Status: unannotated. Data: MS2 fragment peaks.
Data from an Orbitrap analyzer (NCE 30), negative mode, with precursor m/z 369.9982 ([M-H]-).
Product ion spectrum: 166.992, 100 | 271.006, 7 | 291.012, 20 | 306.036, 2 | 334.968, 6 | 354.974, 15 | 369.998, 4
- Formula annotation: C13H7F6NO3S
- Give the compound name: Batabulin
- 2D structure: COc1ccc(NS(=O)(=O)c2c(F)c(F)c(F)c(F)c2F)cc1F
